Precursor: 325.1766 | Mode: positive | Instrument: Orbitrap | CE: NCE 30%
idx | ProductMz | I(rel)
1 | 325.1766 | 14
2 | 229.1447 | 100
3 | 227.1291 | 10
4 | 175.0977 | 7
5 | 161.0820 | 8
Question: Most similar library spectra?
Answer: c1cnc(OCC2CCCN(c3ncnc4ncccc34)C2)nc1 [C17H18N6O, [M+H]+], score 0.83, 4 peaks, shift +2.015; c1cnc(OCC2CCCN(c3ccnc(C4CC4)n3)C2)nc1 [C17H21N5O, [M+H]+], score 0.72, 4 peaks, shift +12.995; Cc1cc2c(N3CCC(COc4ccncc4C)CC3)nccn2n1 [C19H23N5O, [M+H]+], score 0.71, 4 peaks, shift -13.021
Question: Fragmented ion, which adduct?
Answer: [M+H]+
Question: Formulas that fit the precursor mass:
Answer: C17H20N6O (-1.7 ppm), C19H23F3O (-2.4 ppm), C14H29FN2OS2 (-3.7 ppm); 17 CHNOPSFCl formulas within 5 ppm
Question: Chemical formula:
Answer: C17H20N6O
Question: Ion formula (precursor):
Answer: C17H21N6O+
Question: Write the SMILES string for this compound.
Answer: Cc1cc(N2CCCC(COc3ncccn3)C2)n2nccc2n1
